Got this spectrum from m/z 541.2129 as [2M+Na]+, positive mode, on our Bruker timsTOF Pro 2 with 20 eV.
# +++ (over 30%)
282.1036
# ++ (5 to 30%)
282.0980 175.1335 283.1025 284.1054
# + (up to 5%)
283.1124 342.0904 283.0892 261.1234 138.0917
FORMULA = C14H14FN3O
RDBE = 9
GROUPS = amide, secondary amine, benzene ring, pyridine, piperazine, aryl fluoride
SMILES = O=C(c1cc(F)cc2cccnc12)N1CCNCC1
NAME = 6-fluoro-8-(piperazine-1-carbonyl)quinoline
